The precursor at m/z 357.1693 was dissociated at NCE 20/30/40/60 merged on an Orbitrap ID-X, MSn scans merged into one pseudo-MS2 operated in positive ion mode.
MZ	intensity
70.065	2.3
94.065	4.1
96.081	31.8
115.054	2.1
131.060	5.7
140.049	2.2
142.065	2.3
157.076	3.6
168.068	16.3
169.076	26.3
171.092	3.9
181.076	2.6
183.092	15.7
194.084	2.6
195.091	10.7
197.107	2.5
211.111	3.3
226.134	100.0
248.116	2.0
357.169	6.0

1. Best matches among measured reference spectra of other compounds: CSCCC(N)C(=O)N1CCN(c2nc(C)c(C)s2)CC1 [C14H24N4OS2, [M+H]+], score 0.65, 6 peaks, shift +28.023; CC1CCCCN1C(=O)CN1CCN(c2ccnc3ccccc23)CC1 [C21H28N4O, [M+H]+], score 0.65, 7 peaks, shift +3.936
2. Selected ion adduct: [M+Na]+
3. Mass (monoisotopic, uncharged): 334.1794
4. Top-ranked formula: C20H22N4O
5. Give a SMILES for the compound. c1cnc2nc(C3CCN(Cc4cc(C5CC5)on4)CC3)ccc2c1
